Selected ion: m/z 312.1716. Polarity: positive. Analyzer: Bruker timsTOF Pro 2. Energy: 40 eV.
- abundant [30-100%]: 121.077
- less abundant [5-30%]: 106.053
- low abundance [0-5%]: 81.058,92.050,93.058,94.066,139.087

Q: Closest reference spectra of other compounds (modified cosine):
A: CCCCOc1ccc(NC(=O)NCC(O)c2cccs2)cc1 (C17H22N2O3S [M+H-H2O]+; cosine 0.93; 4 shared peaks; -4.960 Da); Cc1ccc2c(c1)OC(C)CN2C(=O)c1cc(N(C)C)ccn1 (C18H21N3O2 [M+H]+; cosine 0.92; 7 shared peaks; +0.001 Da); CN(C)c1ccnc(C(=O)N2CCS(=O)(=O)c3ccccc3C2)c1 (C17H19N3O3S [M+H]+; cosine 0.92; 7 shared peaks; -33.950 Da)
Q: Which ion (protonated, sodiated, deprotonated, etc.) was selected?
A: [M+H]+
Q: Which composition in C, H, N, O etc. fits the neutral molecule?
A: C18H21N3O2
Q: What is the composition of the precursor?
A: C18H22N3O2+
Q: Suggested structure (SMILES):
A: CCC1CN(C(=O)c2cc(N(C)C)ccn2)c2ccccc2O1
